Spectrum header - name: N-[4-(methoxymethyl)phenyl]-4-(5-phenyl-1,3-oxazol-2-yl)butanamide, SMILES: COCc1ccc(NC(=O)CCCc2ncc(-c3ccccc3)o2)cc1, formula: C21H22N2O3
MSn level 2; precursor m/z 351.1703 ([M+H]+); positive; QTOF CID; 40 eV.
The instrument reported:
dominant (over 30%): m/z 105.0339 [C7H5O+] 186.0921 [C12H12NO+] 214.0870 [C13H12NO2+]
intermediate (5 to 30%): m/z 77.0385 [C6H5+] 129.0702 158.0971 [C11H12N+] 174.0922 [C11H12NO+]
minor (up to 5%): m/z 103.0545 [C8H7+] 143.0732 [C10H9N+] 158.0604 [C10H8NO+] 168.0814 [C12H10N+]
